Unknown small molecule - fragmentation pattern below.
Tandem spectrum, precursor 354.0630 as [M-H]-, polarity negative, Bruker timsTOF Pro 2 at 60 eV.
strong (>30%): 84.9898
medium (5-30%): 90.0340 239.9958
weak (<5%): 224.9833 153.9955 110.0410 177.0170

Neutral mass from [M-H]-: 354.0630 + 1.0073 = 355.0703 Da.
Elemental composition C13H16F3NO5S (+0.4 ppm, RDBE 5), picked from 112 formulas within 10 ppm.
Breaking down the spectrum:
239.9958 C7H5F3NO3S-, loss of C6H10O2
84.9898 CF3O-, loss of C12H15NO4S
Fragment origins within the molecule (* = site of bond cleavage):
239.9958 *NS(=O)(=O)c1cccc(OC(F)(F)F)c1
84.9898 *OC(F)(F)F
All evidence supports C13H16F3NO5S with the connectivity c1c(OC(F)(F)F)cccc1S(=O)(=O)NCC1(O)CCOC1C.
